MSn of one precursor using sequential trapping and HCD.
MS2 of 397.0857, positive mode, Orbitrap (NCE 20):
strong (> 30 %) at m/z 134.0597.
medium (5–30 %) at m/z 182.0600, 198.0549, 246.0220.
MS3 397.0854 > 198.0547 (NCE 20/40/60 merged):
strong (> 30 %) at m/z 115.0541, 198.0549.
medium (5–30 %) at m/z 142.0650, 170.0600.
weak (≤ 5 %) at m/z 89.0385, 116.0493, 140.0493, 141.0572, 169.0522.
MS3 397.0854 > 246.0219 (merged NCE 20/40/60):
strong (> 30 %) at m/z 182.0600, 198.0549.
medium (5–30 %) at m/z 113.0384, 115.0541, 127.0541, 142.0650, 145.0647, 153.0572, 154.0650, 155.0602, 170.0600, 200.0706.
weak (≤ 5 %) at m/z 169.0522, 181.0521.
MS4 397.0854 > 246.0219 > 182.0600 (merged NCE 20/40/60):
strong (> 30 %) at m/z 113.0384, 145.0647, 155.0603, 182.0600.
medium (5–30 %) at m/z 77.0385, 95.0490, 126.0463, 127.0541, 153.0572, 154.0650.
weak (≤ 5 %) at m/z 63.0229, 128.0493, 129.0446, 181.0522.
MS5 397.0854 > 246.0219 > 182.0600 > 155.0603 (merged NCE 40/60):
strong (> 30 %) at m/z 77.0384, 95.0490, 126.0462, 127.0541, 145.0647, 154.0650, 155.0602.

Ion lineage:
C20H17N2O5S+ -(C8H9NO2)-> C12H8NO3S+ -(O2S)-> C12H8NO+
How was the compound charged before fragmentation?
[M+H]+
Formula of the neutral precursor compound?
C20H16N2O5S
Deduced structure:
CN1C(=O)c2cccc3c(S(=O)(=O)N(C)c4ccccc4C(=O)O)ccc1c23
